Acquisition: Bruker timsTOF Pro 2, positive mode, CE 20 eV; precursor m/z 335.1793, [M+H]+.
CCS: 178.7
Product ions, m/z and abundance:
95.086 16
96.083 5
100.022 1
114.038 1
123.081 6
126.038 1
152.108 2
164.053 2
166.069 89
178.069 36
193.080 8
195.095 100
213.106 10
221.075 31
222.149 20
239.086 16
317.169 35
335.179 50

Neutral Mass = 334.1715
Precursor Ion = C18H27N2O2S+
Fragments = 317.169 C18H25N2OS+, 221.075 C11H13N2OS+, 195.095 C10H15N2S+, 178.069 C10H12NS+, 166.069 C9H12NS+
Neutral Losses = H2O (water) to 317.169
Formula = C18H26N2O2S
Rdbe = 7
Groups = amide, alcohol, piperidine, thiazole
Smiles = Cc1csc(CC2(O)CCN(C(=O)C(C3CC3)C3CC3)CC2)n1
